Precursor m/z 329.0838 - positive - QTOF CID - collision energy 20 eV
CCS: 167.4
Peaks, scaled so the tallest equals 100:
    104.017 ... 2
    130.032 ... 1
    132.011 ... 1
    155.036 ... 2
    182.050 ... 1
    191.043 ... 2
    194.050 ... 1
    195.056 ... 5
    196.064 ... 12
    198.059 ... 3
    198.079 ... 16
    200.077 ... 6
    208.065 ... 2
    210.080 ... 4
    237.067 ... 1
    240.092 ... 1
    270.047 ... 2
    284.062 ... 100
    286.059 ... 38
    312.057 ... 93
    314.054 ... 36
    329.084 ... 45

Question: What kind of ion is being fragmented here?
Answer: [M+H]+
Question: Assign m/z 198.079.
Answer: C9H13ClN3+
Question: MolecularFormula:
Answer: C13H17ClN4O2S
Question: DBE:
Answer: 7
Question: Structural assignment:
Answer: Clc1ccc(N2CCN(C(=O)CSCC(N)=O)CC2)nc1
